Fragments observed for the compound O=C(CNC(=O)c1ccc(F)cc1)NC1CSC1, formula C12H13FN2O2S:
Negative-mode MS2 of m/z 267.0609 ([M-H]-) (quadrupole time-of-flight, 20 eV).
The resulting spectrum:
267.061 (24, C12H12FN2O2S-), 233.073 (52, C12H10FN2O2-), 221.073 (43, C11H10FN2O2-), 190.068 (8), 178.031 (17, C9H5FNO2-), 177.047 (6, C9H6FN2O-), 154.997 (8), 138.036 (100, C7H5FNO-)
